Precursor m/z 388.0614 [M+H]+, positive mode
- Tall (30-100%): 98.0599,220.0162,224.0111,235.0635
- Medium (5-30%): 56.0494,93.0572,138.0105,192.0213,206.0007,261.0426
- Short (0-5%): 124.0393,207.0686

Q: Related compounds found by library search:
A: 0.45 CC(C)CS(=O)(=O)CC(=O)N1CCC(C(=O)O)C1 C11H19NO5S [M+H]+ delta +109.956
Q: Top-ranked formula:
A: C19H15Cl2N3O2
Q: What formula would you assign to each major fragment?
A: 261.0426 C13H10ClN2O2+; 235.0635 C12H12ClN2O+; 138.0105 C7H5ClN+; 93.0572 C6H7N+; 56.0494 C3H6N+
Q: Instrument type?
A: Orbitrap ID-X
Q: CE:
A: NCE 30
